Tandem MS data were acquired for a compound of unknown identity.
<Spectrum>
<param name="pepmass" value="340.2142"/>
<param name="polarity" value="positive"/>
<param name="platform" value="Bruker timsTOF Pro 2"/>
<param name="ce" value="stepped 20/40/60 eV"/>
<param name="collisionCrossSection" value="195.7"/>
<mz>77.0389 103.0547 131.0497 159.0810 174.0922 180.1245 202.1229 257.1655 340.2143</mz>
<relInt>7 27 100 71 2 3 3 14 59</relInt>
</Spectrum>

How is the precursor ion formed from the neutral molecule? [M+H]+
What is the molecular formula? C19H25N5O
Structure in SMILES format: Cc1nc(CN2CCN(C(=O)c3ccc(C4CCC4)cc3)CC2)n[nH]1
Annotated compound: 1-(4-cyclobutylbenzoyl)-4-[(5-methyl-1H-1,2,4-triazol-3-yl)methyl]piperazine
